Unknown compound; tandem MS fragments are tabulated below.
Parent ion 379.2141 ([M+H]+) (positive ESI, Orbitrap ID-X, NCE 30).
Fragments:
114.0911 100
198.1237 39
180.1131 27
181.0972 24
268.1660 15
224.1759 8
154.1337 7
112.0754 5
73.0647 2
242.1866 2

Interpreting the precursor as [M+H]+ gives M = 379.2141 - 1.0073, i.e. 378.2068 Da.
Elemental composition C19H27FN4O3 (+0.3 ppm, RDBE 8), picked from 26 formulas within 5 ppm.
The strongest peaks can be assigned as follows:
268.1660 C13H22N3O3+, loss of C6H6FN
198.1237 C9H16N3O2+, loss of C10H12FNO
181.0972 C9H13N2O2+, loss of C10H15FN2O
180.1131 C9H14N3O+, loss of C10H14FNO2
114.0911 C6H12NO+, loss of C13H16FN3O2
We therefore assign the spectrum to CC(C)C(=O)NCCNC(=O)C1CCCN(C(=O)Nc2ccccc2F)C1, a compound of formula C19H27FN4O3.
This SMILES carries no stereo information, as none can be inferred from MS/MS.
